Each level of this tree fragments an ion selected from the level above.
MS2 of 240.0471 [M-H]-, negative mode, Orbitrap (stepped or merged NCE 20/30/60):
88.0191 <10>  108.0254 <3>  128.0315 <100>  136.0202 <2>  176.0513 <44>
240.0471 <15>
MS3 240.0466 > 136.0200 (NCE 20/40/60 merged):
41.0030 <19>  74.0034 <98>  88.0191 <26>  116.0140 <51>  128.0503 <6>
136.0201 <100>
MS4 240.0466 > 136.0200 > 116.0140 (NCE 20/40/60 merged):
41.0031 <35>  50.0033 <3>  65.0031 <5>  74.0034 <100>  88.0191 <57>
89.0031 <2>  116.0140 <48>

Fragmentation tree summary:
C11H8F2NO3- -(C4H5FO2)-> C7H3FNO- -(FH)-> C7H2NO-
Which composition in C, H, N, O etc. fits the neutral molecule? C11H9F2NO3
Report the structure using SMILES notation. O=C(O)C1(C(=O)Nc2c(F)cccc2F)CC1
